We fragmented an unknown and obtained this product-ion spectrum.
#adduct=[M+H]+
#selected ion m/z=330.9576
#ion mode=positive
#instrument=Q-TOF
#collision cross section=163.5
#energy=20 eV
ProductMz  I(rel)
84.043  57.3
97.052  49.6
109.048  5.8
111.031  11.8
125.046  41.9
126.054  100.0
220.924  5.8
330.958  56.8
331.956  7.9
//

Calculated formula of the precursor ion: C10H9BrClN4O2+. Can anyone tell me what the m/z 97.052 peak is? C3H5N4+. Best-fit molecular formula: C10H8BrClN4O2. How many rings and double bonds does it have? 8. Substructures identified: amide; benzene ring; aryl chloride; aryl bromide. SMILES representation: O=C(COc1ccc(Cl)cc1Br)Nc1nnc[nH]1.
